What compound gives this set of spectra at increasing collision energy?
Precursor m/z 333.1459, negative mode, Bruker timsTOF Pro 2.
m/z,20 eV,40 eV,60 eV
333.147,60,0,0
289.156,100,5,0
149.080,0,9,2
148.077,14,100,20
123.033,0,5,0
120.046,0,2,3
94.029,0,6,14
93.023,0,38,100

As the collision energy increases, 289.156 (C16H21N2O3-) gives way to 93.023 (C5H3NO-) as the dominant ion.
adduct	[M-H]-
formula	C17H22N2O5
smiles	O=C(NC(C(=O)O)C1CCCOC1)c1ccnc(OC2CCC2)c1
